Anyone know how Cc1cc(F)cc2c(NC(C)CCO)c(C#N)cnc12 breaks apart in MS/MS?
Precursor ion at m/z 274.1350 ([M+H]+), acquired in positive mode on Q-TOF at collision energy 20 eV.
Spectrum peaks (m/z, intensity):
202.0782, 929 <C11H9FN3+>; 203.0629, 38; 246.1043, 72 <C13H13FN3O+>; 274.1357, 1000 <C15H17FN3O+>.
